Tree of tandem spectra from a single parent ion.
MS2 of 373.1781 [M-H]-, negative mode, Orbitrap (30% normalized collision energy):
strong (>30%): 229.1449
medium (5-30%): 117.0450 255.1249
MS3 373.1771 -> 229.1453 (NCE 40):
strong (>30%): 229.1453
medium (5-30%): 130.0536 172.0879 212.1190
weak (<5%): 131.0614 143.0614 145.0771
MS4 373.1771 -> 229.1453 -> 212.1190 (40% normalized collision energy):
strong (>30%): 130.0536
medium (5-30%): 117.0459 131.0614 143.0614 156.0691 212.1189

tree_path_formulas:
C21H21N6O- -(C8H4N2O)-> C13H17N4- -(H3N)-> C13H14N3-
FORMULA	C21H22N6O
NAME	Glasdegib
SMILES	CN1CCC(NC(=O)Nc2ccc(C#N)cc2)CC1c1nc2ccccc2[nH]1
